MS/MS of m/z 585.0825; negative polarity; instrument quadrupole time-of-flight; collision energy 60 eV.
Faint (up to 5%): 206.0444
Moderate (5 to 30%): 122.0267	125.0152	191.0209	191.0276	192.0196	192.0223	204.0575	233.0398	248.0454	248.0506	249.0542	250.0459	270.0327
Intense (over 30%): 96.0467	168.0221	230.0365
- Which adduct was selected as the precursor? [2M-H]-
- Top-ranked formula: C14H12ClNO4
- Precursor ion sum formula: C28H23Cl2N2O8-
- Assigned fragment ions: 204.0575 C12H11ClN-; 168.0221 C8H7ClNO-; 122.0267 C6H4NO2-; 96.0467 C5H6NO-
- Which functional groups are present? carboxylic acid; amide; benzene ring; furan; aryl chloride
- 2D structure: Cc1cc(Cl)ccc1C(=O)NCc1ccc(C(=O)O)o1
